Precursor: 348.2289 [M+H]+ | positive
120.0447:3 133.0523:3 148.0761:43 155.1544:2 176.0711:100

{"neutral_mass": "347.2209", "formula": "C19H29N3O3", "fragments": "176.0711 C10H10NO2+, 148.0761 C9H10NO+", "rdbe": "7", "smiles": "CC1CN(CC(C)(C)O)CCN1C(=O)c1ccc2c(c1)N(C)CCO2", "instrument": "Bruker timsTOF Pro 2", "collision_energy": "40 eV", "ccs": "191.8"}
